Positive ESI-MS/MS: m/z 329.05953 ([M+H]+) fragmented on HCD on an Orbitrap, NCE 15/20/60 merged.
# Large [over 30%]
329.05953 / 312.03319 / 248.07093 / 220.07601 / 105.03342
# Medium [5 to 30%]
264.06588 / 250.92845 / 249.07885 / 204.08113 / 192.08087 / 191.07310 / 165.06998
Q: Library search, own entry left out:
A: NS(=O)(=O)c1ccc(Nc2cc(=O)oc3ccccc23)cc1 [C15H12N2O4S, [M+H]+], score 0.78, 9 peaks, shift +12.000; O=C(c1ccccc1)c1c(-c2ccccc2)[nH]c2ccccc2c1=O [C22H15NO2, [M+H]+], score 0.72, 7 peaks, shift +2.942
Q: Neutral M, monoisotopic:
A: 328.0518
Q: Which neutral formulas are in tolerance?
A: C16H12N2O4S (+1.4 ppm), C13H13FN2O5S (-2.0 ppm), C10H15Cl2F5N2 (-3.0 ppm); 55 CHNOPSFCl formulas within 5 ppm
Q: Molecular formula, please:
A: C16H12N2O4S
Q: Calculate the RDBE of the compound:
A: 12
Q: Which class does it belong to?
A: Benzenoids > Naphthalenes > Naphthoquinones
Q: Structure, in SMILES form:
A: NS(=O)(=O)c1ccc(NC2=CC(=O)c3ccccc3C2=O)cc1
